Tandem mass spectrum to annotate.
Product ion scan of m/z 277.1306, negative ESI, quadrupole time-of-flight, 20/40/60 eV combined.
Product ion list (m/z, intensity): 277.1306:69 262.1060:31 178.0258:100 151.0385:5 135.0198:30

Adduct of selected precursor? [M-H]-
Molecular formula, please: C13H18N4O3
Which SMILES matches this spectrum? COc1ncc(NC(=O)C2CCNCC2)cc1C(N)=O
